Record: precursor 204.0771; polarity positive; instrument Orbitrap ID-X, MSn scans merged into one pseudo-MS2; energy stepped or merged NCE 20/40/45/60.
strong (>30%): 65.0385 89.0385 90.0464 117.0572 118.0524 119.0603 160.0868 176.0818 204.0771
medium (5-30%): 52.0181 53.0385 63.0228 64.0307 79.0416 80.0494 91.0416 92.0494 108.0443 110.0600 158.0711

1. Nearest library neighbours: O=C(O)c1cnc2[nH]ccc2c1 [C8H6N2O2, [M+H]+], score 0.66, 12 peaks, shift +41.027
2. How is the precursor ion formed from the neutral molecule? [M+H]+
3. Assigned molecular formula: C10H9N3O2
4. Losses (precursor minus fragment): CO (carbon monoxide) to 176.0818, CO2 (carbon dioxide) to 160.0868
5. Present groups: carboxylic acid; pyridine; pyrazole
6. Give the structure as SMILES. Cn1cc(-c2cncc(C(=O)O)c2)cn1
